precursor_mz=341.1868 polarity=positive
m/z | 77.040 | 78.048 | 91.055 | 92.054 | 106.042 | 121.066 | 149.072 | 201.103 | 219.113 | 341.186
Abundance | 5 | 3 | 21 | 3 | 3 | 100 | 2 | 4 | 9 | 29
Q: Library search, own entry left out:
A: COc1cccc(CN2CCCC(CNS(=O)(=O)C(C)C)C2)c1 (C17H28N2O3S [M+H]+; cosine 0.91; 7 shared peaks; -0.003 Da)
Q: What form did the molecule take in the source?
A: [M+H]+
Q: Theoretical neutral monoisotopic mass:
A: 340.1787
Q: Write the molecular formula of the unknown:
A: C20H24N2O3
Q: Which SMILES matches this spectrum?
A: COc1cccc(CN(CC2CCCO2)C(=O)c2ccc(C)cn2)c1
Q: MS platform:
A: Bruker timsTOF Pro 2
Q: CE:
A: stepped 20/40/60 eV
Q: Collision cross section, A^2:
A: 184.1
